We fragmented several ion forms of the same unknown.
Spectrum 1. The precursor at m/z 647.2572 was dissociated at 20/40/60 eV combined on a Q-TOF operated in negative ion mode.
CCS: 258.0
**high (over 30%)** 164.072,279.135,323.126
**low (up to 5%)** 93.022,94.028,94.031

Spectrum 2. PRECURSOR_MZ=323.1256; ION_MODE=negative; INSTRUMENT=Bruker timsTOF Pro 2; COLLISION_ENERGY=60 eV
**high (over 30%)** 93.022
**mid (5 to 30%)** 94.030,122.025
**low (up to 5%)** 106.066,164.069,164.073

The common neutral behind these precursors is 324.1322 from 647.2572 as [2M-H]-, 324.1329 from 323.1256 as [M-H]-.
1. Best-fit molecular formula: C15H20N2O6
2. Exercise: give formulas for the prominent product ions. from the [M-H]- precursor, 122.025 C6H4NO2-; 94.030 C5H4NO-; 93.022 C5H3NO-
3. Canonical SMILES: COCCC(NC(=O)c1ccnc(OC2CCOC2)c1)C(=O)O
